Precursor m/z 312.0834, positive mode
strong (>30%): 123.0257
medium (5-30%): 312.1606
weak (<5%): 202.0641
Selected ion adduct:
[M+H]+
Formula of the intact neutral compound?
C13H17N3O2S2
Formula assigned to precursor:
C13H18N3O2S2+
Annotation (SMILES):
C1CC(c2cccs2)SCCN1C(=O)N1CCNC1=O
Instrument:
Orbitrap ID-X
CE:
NCE 20%
